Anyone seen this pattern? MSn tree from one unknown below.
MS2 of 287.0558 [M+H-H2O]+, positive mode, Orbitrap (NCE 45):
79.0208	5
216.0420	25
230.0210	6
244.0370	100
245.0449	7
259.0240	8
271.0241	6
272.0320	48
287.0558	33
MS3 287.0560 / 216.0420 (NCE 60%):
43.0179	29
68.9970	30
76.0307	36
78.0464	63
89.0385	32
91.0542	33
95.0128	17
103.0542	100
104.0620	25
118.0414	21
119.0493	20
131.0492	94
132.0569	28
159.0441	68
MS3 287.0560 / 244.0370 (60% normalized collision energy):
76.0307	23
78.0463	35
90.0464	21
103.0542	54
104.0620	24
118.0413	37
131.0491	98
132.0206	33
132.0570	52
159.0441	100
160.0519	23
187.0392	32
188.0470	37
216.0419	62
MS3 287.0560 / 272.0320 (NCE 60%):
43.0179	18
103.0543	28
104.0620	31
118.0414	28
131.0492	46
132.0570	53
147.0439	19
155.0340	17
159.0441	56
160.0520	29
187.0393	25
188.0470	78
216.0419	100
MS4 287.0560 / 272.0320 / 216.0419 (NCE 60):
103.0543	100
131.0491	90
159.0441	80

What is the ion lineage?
C15H11O6+, minus C3H3O2 gives C12H8O4+
C15H11O6+, minus C2H3O gives C13H8O5+
C15H11O6+, minus CH3 gives C14H8O6+, minus C2O2 gives C12H8O4+
{"formula": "C15H12O7", "smiles": "COc1cc2oc3c(c(=O)c2c(C(=O)O)c1O)COC(C)=C3"}
